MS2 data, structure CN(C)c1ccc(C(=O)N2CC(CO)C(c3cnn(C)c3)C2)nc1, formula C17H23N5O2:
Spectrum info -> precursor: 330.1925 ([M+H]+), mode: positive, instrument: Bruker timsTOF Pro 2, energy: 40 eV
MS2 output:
(81.0579, 0.02)
(92.0500, 0.02)
(93.0573, 0.03)
(94.0655, 0.05)
(106.0529, 0.05)
(121.0764, 1.00)
(139.0870, 0.05)
(149.0712, 0.37)
Collision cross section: 184.8
